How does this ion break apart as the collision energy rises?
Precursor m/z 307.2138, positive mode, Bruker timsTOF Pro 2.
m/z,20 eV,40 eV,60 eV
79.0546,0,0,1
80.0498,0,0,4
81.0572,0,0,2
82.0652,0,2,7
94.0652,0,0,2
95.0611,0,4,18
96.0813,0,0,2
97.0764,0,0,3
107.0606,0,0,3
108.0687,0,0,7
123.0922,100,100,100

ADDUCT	[M+H]+
FORMULA	C16H26N4O2
SMILES	CCc1nn(C)cc1CN1CCN(C(=O)C2CCCO2)CC1
NAME	1-[(3-ethyl-1-methyl-1H-pyrazol-4-yl)methyl]-4-(oxolane-2-carbonyl)piperazine
